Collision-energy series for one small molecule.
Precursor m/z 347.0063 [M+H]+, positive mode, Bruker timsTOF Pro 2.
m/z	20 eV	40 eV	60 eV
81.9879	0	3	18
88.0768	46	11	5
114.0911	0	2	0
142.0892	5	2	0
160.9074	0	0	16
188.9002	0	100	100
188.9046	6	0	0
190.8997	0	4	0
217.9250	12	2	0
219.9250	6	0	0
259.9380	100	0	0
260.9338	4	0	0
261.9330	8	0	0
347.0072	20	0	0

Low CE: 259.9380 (C8H7BrNO2S+) most intense. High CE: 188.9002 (C5H2BrOS+) most intense.
fragments: 259.9380 C8H7BrNO2S+; 188.9002 C5H2BrOS+; 160.9074 C4H2BrS+; 88.0768 C4H10NO+; 81.9879 C4H2S+
formula: C12H15BrN2O3S
smiles: O=C(NCCC(=O)N1CCOCC1)c1csc(Br)c1
